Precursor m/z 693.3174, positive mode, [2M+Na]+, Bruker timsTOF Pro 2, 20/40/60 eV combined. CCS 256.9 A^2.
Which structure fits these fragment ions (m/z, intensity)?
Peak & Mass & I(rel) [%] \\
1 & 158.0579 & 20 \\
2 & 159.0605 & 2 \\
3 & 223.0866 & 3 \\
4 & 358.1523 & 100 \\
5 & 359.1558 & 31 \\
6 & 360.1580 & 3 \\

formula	C20H21N3O2
name	N-[(4,6-dimethyl-2-oxo-1,2-dihydropyridin-3-yl)methyl]-1-(prop-2-en-1-yl)-1H-indole-3-carboxamide
smiles	C(NC(=O)c1cn(CC=C)c2ccccc12)c1c(C)cc(C)[nH]c1=O
